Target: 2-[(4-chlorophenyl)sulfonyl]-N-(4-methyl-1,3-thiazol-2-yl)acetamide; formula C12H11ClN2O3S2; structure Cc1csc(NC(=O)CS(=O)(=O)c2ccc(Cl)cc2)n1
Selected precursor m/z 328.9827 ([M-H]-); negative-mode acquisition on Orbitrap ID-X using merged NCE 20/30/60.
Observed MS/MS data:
BIG PEAKS (over 30%): 188.977
MID-SIZE PEAKS (5 to 30%): 63.962 [O2S-]	78.985 [CH3O2S-]	125.016	214.957 [C8H4ClO3S-]	328.982 [C12H10ClN2O3S2-]
SMALL PEAKS (up to 5%): 126.995	166.990
